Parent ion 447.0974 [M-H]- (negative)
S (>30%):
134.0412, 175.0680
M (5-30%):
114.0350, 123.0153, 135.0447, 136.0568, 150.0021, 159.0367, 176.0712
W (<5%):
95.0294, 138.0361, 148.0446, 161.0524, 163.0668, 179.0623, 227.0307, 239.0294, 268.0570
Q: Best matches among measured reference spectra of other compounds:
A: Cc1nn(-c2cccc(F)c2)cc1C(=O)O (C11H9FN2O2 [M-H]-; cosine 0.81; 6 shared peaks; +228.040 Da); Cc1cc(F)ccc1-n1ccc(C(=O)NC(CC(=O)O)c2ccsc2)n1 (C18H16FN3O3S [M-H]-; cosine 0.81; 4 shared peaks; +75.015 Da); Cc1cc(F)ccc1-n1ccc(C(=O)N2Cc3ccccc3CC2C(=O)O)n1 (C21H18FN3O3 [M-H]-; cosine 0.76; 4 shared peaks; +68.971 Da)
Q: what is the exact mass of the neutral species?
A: 448.1039
Q: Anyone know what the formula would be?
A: C20H21FN4O3S2
Q: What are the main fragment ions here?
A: 175.0680 C10H8FN2-, 159.0367 C9H4FN2-, 150.0021 C7H4NOS-, 114.0350 C8H4N-
Q: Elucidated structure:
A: c1cc(F)ccc1-n1ncc(S(=O)(=O)N(C)CC(=O)Nc2ccccc2SC)c1C
Q: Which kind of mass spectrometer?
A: Bruker timsTOF Pro 2
Q: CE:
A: 60 eV
Q: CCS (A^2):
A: 197.0
